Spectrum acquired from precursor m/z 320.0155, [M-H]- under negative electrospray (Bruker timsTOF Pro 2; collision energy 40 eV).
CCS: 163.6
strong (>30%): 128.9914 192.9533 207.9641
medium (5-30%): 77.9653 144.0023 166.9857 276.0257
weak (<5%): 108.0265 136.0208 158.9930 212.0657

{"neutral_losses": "CO2 (carbon dioxide) to 276.0257", "formula": "C12H13ClFNO4S", "smiles": "CC1(C(=O)O)CCN(S(=O)(=O)c2cc(F)ccc2Cl)C1"}
